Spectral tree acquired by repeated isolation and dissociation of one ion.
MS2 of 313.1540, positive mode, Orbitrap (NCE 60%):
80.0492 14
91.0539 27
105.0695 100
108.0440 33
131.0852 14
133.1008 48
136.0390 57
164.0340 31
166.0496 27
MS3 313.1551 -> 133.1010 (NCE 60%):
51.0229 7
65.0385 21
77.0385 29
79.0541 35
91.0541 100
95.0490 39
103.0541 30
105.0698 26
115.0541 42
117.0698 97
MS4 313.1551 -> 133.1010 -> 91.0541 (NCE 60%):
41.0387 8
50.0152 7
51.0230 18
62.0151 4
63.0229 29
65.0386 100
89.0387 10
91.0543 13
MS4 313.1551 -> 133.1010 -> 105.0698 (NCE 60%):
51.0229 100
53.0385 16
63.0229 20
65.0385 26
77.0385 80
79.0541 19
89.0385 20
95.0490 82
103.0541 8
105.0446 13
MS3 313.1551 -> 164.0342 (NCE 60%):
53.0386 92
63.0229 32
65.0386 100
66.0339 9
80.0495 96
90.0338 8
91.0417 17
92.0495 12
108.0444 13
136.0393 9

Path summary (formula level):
C18H21N2O3+ -(C8H8N2O3)-> C10H13+ -(C3H6)-> C7H7+
C18H21N2O3+ -(C8H8N2O3)-> C10H13+ -(C2H4)-> C8H9+
C18H21N2O3+ -(C10H15N)-> C8H6NO3+
ADDUCT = [M+H]+
FORMULA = C18H20N2O3
SMILES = Cc1ncc(C(=O)O)cc1C(=O)NCc1ccc(C(C)C)cc1
